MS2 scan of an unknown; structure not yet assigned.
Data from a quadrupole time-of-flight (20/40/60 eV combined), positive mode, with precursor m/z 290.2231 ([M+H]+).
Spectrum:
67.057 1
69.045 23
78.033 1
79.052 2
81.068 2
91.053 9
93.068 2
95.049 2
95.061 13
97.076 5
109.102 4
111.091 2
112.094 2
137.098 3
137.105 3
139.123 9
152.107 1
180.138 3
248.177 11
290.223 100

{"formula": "C17H27N3O", "smiles": "CC(NC1C2CCOC2C12CCC2)c1cnn(C(C)C)c1"}
